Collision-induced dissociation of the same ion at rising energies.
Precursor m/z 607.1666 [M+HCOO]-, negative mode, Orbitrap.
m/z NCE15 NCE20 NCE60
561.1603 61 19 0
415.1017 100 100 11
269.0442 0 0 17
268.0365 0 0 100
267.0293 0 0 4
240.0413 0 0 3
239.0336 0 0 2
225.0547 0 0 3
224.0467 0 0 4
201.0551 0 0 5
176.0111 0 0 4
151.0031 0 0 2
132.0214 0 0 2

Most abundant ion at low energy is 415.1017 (C21H19O9-); at high energy it is 268.0365 (C15H8O5-).
{"formula": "C27H30O13", "class": "Phenylpropanoids and polyketides > Isoflavonoids > Isoflavonoid O-glycosides", "smiles": "O1C(C)C(O)C(O)C(O)C1Oc1ccc(-c2coc3cc(OC4OC(C)C(O)C(O)C4O)cc(O)c3c2=O)cc1"}
